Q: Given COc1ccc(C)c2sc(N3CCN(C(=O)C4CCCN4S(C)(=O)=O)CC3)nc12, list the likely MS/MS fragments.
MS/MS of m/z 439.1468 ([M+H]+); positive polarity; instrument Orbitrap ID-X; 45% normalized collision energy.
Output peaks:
m/z 70.0649, Int. 29 = C4H8N+; m/z 148.0424, Int. 100 = C5H10NO2S+; m/z 194.0509, Int. 2 = C9H10N2OS+; m/z 195.0587, Int. 3 = C9H11N2OS+; m/z 264.1164, Int. 8 = C13H18N3OS+; m/z 291.1038, Int. 2; m/z 439.1463, Int. 13 = C19H27N4O4S2+
